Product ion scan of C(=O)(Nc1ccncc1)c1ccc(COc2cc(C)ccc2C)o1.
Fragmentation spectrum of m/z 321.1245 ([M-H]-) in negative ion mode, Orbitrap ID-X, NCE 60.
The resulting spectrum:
big peaks [over 30%]: [171.056 199.050 121.065 200.058 157.065 143.061 122.024]
mid-size peaks [5 to 30%]: [94.029 249.102 93.045 80.026 51.024]
